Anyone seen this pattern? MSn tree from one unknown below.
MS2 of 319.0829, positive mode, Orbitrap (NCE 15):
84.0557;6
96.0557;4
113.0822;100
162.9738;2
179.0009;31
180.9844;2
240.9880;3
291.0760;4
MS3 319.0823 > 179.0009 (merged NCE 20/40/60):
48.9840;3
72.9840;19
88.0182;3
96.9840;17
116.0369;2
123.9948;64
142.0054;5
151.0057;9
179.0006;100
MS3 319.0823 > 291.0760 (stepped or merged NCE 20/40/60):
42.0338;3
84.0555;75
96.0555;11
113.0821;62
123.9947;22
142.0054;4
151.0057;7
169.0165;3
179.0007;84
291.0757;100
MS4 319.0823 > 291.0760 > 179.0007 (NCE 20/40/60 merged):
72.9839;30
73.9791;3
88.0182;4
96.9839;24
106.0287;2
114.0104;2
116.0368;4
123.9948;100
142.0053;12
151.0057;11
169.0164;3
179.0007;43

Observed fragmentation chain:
C12H12ClN8O+ -(N2)-> C12H12ClN6O+
ADDUCT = [M+H]+
FORMULA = C12H11ClN8O
SMILES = Cn1cnnc1CNC(=O)c1ccc(-n2cnnn2)cc1Cl
